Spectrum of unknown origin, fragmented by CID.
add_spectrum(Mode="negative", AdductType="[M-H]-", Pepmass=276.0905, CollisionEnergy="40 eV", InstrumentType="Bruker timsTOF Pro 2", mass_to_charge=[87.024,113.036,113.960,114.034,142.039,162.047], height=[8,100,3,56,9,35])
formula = C12H12FN5O2
groups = amide; benzene ring; aryl fluoride
smiles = c1c(-n2ccnn2)ccc(F)c1C(=O)NCC(=O)NC
